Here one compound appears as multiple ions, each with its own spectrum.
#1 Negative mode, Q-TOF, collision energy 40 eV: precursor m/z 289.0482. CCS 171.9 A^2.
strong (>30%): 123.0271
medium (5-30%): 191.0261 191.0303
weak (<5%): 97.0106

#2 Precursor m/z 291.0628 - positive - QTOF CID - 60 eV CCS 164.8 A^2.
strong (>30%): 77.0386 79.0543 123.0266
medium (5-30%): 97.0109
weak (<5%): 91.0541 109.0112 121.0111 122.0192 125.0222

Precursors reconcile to 290.0555 from 289.0482 as [M-H]-; 290.0555 from 291.0628 as [M+H]+.
Formula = C14H14N2OS2
Fragments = from the [M-H]- precursor, 123.0271 C7H7S-
Smiles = O=C(Nc1nc(C2CC2)cs1)c1sccc1C1CC1
Name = 3-cyclopropyl-N-(4-cyclopropyl-1,3-thiazol-2-yl)thiophene-2-carboxamide
